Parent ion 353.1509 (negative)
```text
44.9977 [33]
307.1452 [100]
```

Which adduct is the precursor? [M+HCOO]-
State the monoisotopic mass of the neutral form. 308.1525
Composition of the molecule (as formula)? C19H20N2O2
What's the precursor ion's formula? C20H21N2O4-
Peak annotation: 307.1452 C19H19N2O2-
Predicted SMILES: c1cc(CCC(=O)Nc2ccccc2OCC)c2cc[nH]c2c1
Structure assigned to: N-(2-ETHOXYPHENYL)-3-(1H-INDOL-4-YL)PROPANAMIDE
MS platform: Orbitrap ID-X
CE: NCE 15%
